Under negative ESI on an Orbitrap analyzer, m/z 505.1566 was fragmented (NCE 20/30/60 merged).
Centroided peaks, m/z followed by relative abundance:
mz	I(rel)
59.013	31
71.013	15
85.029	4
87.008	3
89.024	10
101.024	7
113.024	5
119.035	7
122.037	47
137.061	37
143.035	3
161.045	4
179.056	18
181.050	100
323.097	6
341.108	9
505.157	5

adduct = [M-H]-
formula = C21H30O14
smiles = COc1cc(O)cc(C)c1C(=O)OC1C(CO)OC(OC2C(O)C(O)C(O)C(O)C2O)C(O)C1O
